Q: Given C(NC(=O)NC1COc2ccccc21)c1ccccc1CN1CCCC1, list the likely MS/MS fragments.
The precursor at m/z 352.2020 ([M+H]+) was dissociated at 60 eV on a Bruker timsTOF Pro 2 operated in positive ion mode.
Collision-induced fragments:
77.0390 10
79.0545 3
91.0547 100
93.0702 37
103.0546 3
105.0705 39
117.0579 5
118.0659 12
119.0498 26
120.0813 60
128.0503 4
146.0608 28
174.1285 4
